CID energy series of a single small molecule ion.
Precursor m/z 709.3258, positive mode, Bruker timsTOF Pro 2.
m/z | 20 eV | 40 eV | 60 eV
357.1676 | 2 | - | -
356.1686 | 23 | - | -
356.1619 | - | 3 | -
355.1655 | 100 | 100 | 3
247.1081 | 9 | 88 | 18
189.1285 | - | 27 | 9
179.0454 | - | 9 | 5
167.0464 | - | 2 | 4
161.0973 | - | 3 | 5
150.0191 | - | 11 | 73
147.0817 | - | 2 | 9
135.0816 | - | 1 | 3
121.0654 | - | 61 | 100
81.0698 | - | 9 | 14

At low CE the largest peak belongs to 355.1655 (C20H23N2O4+); by high CE, 121.0654 (C8H9O+) is largest.
So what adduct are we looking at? [2M+H]+. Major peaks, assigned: 355.1655 C20H23N2O4+; 247.1081 C13H15N2O3+; 189.1285 C13H17O+; 150.0191 C7H4NO3+; 121.0654 C8H9O+; 81.0698 C6H9+. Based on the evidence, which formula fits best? C20H22N2O4. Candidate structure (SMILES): COc1ccc(C2CCCCCN2C(=O)c2ccc([N+](=O)[O-])cc2)cc1.
